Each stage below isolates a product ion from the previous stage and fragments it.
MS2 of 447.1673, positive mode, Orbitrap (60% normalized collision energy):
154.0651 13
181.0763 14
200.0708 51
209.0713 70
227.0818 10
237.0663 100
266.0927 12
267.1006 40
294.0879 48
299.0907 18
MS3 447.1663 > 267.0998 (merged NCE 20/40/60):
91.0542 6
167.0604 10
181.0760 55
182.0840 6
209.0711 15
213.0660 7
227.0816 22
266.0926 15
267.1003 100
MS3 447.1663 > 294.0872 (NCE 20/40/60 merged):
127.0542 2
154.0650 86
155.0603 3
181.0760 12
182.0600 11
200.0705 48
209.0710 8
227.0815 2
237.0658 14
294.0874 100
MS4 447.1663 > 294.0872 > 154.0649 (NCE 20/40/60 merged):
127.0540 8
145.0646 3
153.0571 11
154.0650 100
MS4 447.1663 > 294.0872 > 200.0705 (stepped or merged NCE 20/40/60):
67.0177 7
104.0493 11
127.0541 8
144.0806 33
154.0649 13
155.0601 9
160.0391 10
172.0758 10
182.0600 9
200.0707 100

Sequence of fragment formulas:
C24H23N4O5+ -(C9H10NO3)-> C15H13N3O2+
C24H23N4O5+ -(C8H11NO2)-> C16H12N3O3+
1. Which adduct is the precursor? [M+H]+
2. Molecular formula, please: C24H22N4O5
3. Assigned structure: COc1ccc(NC(=O)c2cnc3c(c2)c(=O)n(C)c(=O)n3-c2ccc(C)cc2)c(OC)c1
